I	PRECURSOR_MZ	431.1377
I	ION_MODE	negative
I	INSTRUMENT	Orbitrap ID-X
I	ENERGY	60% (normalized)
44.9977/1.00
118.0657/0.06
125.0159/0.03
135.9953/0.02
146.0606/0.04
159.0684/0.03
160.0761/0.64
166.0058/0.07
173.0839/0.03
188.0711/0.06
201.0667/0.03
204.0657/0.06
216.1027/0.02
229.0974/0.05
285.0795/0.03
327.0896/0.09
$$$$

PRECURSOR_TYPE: [M+HCOO]-
Formula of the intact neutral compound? C21H23ClN2O3
SMILES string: O=C1CCCc2cc(C(=O)N(CCCO)Cc3cccc(Cl)c3)ccc2N1
Substance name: N-[(3-chlorophenyl)methyl]-N-(3-hydroxypropyl)-2-oxo-2,3,4,5-tetrahydro-1H-1-benzazepine-7-carboxamide
